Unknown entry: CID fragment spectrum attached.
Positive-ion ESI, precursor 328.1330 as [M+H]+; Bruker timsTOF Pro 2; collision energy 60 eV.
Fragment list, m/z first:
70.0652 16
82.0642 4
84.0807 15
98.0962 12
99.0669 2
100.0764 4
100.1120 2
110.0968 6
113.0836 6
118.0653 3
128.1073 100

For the [M+H]+ case the neutral comes to 328.1330 - 1.0073 = 327.1257 Da.
Within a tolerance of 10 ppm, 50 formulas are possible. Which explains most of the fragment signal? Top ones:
C12H15F2N7O2 +0.6 ppm, 98%
C13H19FN5O2P -1.0 ppm, 98%
C14H21N3O4S +1.4 ppm, 96%
C15H14FN7O +4.1 ppm, 98%
C14H21N3O4S or C12H15F2N7O2? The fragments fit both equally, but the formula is C14H21N3O4S (+1.4 ppm, RDBE 6).
Reading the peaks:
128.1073 C7H14NO+, loss of C7H8N2O3S
113.0836 C6H11NO+, loss of C8H11N2O3S
110.0968 C7H12N+, loss of C7H10N2O4S
100.0764 C5H10NO+, loss of C9H12N2O3S; methylene-morpholinium
98.0962 C6H12N+, loss of C8H10N2O4S
84.0807 C5H10N+, loss of C9H12N2O4S
70.0652 C4H8N+, loss of C10H14N2O4S
Substructure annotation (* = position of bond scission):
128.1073 *C(C)N1CCOC(C)C1
100.0764 *N1CCOC(C)C1
Which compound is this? 2-(2-methylmorpholin-4-yl)-N-(4-sulfamoylphenyl)propanamide, C14H21N3O4S, SMILES CC1CN(C(C)C(=O)Nc2ccc(S(N)(=O)=O)cc2)CCO1.
